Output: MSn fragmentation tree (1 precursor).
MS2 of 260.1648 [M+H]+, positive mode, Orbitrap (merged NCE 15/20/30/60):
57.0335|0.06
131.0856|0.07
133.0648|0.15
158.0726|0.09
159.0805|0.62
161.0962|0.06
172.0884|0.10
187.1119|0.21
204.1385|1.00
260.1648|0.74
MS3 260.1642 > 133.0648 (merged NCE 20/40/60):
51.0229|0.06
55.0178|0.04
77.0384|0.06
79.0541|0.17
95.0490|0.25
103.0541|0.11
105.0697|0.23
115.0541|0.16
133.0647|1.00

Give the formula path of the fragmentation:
C16H22NO2+ -(C7H13NO)-> C9H9O+
formula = C16H21NO2
smiles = CCC(=O)NCCC1CCc2ccc3c(c21)CCO3
name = Ramelteon
